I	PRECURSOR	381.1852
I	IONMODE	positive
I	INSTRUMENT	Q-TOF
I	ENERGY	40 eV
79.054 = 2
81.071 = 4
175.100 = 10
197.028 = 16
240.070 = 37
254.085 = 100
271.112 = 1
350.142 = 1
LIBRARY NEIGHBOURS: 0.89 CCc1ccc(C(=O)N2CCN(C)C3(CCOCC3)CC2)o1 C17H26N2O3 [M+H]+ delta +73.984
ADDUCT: [M+H]+
NEUTRAL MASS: 380.1770
FORMULA: C19H28N2O4S
PRECURSOR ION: C19H29N2O4S+
GROUPS: amide, sulfone, tertiary amine, benzene ring
SMILES: Cc1ccc(C(=O)N2CCN(C)C3(CCOCC3)CC2)cc1S(C)(=O)=O
NAME: 10-(3-methanesulfonyl-4-methylbenzoyl)-7-methyl-3-oxa-7,10-diazaspiro[5.6]dodecane
